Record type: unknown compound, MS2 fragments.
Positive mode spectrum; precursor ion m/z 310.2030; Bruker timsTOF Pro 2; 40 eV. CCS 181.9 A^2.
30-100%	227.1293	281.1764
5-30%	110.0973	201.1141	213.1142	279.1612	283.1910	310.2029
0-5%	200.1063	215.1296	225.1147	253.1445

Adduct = [M+H]+
Formula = C18H23N5
Smiles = CCc1cc(N2CCCC3(CNC3)C2)nc(-c2ccncc2)n1
